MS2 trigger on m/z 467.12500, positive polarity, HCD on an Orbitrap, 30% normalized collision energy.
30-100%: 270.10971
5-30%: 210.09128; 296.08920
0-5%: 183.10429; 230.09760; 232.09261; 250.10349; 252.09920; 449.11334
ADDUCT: [M+H]+
CANDIDATE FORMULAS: C12H26Cl2FN8O4P (+0.3 ppm), C17H27N2O9PS (+0.5 ppm), C22H21F3N2O4S (+0.7 ppm), C15H27ClF3N4O3PS (-1.0 ppm), C15H16ClF5N10 (+2.0 ppm); 194 CHNOPSFCl formulas within 5 ppm
FORMULA: C22H21F3N2O4S
SMILES: Cc1c(C(=O)Nc2ccc(S(C)(=O)=O)cc2)cn(CCO)c1-c1ccccc1C(F)(F)F
NAME: Esaxerenone
